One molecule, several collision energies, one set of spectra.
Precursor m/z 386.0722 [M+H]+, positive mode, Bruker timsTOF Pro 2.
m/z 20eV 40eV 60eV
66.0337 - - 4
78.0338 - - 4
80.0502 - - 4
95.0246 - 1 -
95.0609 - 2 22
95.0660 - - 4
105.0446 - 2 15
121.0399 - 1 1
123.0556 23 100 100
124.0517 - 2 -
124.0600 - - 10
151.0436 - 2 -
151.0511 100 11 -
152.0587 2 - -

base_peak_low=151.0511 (C7H7N2O2+); base_peak_high=123.0556 (C6H7N2O+)
{"formula": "C19H16ClN3O2S", "smiles": "Cc1ccc(=O)n(CC(=O)Nc2ccc(Sc3ccccc3Cl)cc2)n1", "name": "N-{4-[(2-chlorophenyl)sulfanyl]phenyl}-2-(3-methyl-6-oxo-1,6-dihydropyridazin-1-yl)acetamide"}
